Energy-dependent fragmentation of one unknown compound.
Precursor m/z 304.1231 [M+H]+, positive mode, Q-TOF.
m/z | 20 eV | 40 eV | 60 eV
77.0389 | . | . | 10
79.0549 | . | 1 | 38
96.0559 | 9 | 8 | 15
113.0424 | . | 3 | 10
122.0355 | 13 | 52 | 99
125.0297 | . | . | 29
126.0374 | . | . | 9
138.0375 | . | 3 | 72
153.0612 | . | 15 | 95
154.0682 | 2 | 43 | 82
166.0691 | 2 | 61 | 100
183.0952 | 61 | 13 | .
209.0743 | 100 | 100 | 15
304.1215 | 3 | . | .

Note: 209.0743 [C10H13N2OS+] is the top peak at low CE, replaced by 166.0691 [C9H12NS+] once the energy is high.
Q: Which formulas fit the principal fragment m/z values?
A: 209.0743 C10H13N2OS+; 183.0952 C9H15N2S+; 166.0691 C9H12NS+; 154.0682 C8H12NS+; 153.0612 C8H11NS+; 138.0375 C7H8NS+; 125.0297 C6H7NS+; 122.0355 C5H4N3O+
Q: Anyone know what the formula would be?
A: C14H17N5OS
Q: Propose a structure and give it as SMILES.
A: O=C(NCCc1nc2c(s1)CCCC2)Nc1cccnn1
